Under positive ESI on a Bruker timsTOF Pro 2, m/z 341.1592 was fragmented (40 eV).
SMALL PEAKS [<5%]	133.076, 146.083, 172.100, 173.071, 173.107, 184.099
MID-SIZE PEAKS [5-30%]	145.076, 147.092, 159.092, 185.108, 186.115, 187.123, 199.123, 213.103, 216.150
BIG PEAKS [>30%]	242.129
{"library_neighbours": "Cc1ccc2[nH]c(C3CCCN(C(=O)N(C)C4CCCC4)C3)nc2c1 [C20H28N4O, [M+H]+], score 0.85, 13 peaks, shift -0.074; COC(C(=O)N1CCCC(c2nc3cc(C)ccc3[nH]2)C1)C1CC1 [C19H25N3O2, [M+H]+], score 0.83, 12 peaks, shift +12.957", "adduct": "[M+H]+", "neutral_mass": "340.1511", "formula": "C16H19F3N4O", "smiles": "Cc1ccc2[nH]c(C3CCCN(C(=O)NCC(F)(F)F)C3)nc2c1", "name": "3-(5-methyl-1H-1,3-benzodiazol-2-yl)-N-(2,2,2-trifluoroethyl)piperidine-1-carboxamide"}
